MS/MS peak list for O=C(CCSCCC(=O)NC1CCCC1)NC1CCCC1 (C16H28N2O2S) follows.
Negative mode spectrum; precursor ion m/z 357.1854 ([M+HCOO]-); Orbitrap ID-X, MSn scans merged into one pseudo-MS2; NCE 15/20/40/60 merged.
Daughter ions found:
mzs = [357.1834, 172.0792, 126.0919, 58.0295, 44.9976, 41.9982, 41.0030]
intensities = [34, 293, 89, 83, 1000, 21, 26]
annotation = ["", "C8H14NOS-", "C7H12NO-", "C2H4NO-", "", "CNO-", "C2HO-"]
